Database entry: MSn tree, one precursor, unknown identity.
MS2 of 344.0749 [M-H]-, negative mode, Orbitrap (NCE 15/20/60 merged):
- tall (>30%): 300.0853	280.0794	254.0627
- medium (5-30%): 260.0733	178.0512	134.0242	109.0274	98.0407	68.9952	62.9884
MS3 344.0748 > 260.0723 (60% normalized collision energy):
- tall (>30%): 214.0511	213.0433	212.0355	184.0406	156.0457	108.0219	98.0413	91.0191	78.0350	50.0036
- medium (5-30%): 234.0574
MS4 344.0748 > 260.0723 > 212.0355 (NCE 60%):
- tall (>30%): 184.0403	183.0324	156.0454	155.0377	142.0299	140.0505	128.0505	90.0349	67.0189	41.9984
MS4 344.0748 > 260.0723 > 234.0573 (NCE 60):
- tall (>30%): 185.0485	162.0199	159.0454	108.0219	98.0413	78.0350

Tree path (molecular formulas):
C15H13F3NO5- -(CH2F2O2)-> C14H11FNO3- -(C2H5F)-> C12H6NO3-
C15H13F3NO5- -(CH2F2O2)-> C14H11FNO3- -(C2H2)-> C12H9FNO3-
Formula: C15H14F3NO5
Smiles: O1CCOc2ccc(C(=O)N3CCC(C(=O)O)(C(F)(F)F)C3)cc21
